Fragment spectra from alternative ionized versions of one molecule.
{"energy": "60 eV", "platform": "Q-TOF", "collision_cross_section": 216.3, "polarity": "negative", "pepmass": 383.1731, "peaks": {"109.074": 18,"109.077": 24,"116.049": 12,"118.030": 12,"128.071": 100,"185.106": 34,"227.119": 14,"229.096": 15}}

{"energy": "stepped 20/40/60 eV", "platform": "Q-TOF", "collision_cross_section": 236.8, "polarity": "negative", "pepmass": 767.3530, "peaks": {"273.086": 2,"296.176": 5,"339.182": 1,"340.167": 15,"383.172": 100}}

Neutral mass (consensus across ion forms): 384.1804 from 383.1731 as [M-H]-; 384.1801 from 767.3530 as [2M-H]-
{"formula": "C20H24N4O4", "fragments": "from the [M-H]- precursor, 229.096 C13H13N2O2-, 128.071 C6H10NO2-, 118.030 C7H4NO-, 116.049 C8H6N-, 109.077 C6H9N2-", "name": "1-[4-(3-propyl-1H-pyrazole-5-amido)benzoyl]piperidine-4-carboxylic acid", "smiles": "CCCc1cc(C(=O)Nc2ccc(C(=O)N3CCC(C(=O)O)CC3)cc2)[nH]n1"}
